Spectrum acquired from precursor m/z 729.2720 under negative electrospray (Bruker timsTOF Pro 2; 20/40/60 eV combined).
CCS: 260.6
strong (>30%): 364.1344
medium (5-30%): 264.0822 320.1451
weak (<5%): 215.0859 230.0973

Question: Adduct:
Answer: [2M-H]-
Question: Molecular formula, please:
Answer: C17H23N3O4S
Question: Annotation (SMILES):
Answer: Cc1nn(CC(C)C)c(C)c1S(=O)(=O)NCc1ccc(C(=O)O)cc1
